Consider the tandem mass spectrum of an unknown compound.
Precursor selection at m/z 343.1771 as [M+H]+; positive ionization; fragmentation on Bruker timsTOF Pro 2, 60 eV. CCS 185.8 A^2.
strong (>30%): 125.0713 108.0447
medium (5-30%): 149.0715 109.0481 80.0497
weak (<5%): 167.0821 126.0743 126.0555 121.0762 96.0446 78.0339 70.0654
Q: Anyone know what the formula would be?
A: C18H22N4O3
Q: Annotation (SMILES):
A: CC(=O)NCc1cc(OC2CCN(C(=O)c3[nH]ccc3C)C2)ccn1
